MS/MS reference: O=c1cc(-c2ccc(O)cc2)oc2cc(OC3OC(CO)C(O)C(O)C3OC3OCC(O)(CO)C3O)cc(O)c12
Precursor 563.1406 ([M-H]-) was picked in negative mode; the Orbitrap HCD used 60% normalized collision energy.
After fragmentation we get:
m/z	Relative
117.0341	0.026
268.0363	0.129
269.0440	1.000
270.0475	0.025
